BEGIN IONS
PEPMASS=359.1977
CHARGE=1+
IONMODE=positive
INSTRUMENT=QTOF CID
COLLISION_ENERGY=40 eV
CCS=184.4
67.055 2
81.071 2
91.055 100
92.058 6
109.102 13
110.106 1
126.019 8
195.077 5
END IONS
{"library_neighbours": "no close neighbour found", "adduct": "[M+H]+", "formula": "C20H26N2O4", "precursor_ion": "C20H27N2O4+", "diagnostic_ions": "91.055 = benzyl/tropylium", "smiles": "COc1cc(C(=O)N(Cc2ccccc2)C2CC(C)(C)OC2(C)C)on1"}
